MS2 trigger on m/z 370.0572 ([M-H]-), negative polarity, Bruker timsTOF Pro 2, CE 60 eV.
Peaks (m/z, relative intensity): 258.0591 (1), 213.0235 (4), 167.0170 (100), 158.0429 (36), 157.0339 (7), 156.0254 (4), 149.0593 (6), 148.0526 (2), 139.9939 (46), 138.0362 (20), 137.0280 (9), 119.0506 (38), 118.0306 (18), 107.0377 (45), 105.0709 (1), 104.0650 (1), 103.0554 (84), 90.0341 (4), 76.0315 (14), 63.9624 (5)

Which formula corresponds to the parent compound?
C16H15F2NO5S
Which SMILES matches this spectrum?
O=C(O)CCc1ccc(S(=O)(=O)Nc2ccc(OC(F)F)cc2)cc1
